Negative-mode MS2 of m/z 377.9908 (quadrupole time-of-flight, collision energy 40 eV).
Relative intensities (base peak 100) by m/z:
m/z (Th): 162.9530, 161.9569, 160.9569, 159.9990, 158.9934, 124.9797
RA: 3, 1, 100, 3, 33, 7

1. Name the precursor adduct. [M-H]-
2. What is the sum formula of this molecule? C13H15Cl2N3O2S2
3. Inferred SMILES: CCNc1nnc(SCC(O)COc2ccc(Cl)cc2Cl)s1
4. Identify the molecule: 1-(2,4-dichlorophenoxy)-3-{[5-(ethylamino)-1,3,4-thiadiazol-2-yl]sulfanyl}propan-2-ol
